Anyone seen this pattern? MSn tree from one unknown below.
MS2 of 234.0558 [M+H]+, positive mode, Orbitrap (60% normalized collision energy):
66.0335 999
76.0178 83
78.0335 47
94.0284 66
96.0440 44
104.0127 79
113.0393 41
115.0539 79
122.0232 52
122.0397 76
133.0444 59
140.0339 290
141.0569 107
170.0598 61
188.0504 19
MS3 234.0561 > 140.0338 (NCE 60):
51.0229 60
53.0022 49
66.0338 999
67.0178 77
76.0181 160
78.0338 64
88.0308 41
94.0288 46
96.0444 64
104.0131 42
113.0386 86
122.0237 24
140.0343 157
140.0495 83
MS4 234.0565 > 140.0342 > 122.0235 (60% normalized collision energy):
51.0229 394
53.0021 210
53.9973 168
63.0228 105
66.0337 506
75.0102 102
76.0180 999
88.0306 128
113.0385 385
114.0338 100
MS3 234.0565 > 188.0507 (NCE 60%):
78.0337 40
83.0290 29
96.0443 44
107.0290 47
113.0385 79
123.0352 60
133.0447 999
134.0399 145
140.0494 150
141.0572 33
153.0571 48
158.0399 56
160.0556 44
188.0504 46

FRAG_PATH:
C12H9FNO3+ -(C6H3F)-> C6H6NO3+ -(H2O)-> C6H4NO2+
C12H9FNO3+ -(CH2O2)-> C11H7FNO+
1. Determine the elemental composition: C12H8FNO3
2. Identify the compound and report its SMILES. O=C(O)c1ccnc(Oc2ccccc2F)c1
